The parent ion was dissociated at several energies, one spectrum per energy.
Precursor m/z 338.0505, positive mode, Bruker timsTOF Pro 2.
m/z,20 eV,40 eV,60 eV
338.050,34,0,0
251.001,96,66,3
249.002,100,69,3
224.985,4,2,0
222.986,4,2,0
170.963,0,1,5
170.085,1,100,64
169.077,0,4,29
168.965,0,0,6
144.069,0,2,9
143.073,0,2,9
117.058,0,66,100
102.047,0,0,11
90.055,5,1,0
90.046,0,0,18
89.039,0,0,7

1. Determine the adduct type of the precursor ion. [M+H]+
2. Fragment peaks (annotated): 249.002 C11H10BrN2+, 170.085 C11H10N2+, 169.077 C11H9N2+
3. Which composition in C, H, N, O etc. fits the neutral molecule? C14H16BrN3O2
4. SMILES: C(OC)C(=O)NC(C)c1nc(-c2ccc(Br)cc2)c[nH]1
